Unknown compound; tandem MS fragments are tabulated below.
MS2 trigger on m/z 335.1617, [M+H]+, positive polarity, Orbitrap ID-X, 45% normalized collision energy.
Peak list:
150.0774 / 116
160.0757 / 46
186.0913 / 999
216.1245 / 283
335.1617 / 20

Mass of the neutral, [M+H]+ basis: 335.1617 - 1.0073 = 334.1544 Da
Within 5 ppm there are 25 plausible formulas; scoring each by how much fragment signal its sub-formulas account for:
C10H20ClFN10 -0.2 ppm, 100%
C18H18N6O +0.6 ppm, 100%
C15H19FN6O2 -2.8 ppm, 100%
Parsimony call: C18H18N6O (+0.6 ppm, RDBE 13) beats C10H20ClFN10, which covers the fragments equally but needs more heteroatom kinds.
Top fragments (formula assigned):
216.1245 C11H14N5+, loss of C7H5NO
186.0913 C12H12NO+, loss of C6H7N5
160.0757 C10H10NO+, loss of C8H9N5
150.0774 C6H8N5+, loss of C12H11NO
Product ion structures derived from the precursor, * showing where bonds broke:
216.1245 *C1CCCN(c2nccn3c(C)nnc23)C1
186.0913 *CCCC(C*)c1nc2ccccc2o1
150.0774 *N(*)c1nccn2c(C)nnc12
Conclusion: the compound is o1c(C2CCCN(c3nccn4c(C)nnc34)C2)nc2ccccc12, formula C18H18N6O.
